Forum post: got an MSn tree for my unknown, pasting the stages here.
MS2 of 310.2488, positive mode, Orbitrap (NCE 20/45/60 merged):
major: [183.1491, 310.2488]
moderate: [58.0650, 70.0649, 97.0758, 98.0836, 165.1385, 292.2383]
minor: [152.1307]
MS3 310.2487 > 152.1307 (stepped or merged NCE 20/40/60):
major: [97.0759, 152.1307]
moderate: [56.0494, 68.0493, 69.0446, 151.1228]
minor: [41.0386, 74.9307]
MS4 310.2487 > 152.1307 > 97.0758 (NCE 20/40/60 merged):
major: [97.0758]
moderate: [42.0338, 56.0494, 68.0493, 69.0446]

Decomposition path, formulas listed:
C17H32N3O2+ -(C8H16NO2)-> C9H16N2+ -(C4H7)-> C5H9N2+
Adduct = [M+H]+
Formula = C17H31N3O2
Smiles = O=C(CN1CCN(CC(O)C2CC2)CC1)N1CCCCCC1
